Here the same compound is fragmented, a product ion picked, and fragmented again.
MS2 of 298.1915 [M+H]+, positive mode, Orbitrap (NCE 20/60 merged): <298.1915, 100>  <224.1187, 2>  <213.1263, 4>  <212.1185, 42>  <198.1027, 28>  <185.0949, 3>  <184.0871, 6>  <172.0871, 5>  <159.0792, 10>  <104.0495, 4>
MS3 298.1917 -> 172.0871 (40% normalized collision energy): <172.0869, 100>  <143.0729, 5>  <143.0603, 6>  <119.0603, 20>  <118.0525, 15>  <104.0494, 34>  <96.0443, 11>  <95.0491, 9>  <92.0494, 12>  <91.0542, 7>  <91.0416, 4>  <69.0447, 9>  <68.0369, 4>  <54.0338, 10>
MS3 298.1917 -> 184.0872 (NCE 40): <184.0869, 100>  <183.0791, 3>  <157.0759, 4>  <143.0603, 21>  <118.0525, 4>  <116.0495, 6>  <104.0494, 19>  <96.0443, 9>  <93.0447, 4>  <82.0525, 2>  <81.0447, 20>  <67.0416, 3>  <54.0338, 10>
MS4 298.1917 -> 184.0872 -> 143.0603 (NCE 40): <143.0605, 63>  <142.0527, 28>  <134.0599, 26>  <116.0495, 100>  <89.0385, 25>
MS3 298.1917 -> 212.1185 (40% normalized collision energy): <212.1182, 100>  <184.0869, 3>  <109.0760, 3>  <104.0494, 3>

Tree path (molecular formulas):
C18H24N3O+ -(C8H14O)-> C10H10N3+
C18H24N3O+ -(C7H14O)-> C11H10N3+ -(C2H3N)-> C9H7N2+
C18H24N3O+ -(C5H10O)-> C13H14N3+
Molecular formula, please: C18H23N3O
Putative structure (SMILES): c1ccc(-c2nnc3n2CCCCC3C2CCOCC2)cc1
